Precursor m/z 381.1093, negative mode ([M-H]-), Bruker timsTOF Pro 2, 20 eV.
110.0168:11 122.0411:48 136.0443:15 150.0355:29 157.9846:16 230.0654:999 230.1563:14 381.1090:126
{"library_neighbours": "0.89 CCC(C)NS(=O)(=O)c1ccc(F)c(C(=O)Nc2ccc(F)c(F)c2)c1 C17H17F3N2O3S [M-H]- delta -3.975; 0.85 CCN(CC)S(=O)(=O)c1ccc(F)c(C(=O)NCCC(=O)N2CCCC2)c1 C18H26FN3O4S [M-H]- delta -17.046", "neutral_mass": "382.1163", "candidate_formulas": "C18H20F2N2O3S (+0.8 ppm), C23H23ClOS (+2.0 ppm), C21H22N2OS2 (-2.0 ppm); 148 CHNOPSFCl formulas within 10 ppm", "formula": "C18H20F2N2O3S", "fragments": "230.0654 C10H13FNO2S-, 122.0411 C7H5FN-", "smiles": "c1(CNC(=O)c2cc(S(=O)(=O)N(CC)CC)ccc2F)ccc(F)cc1"}
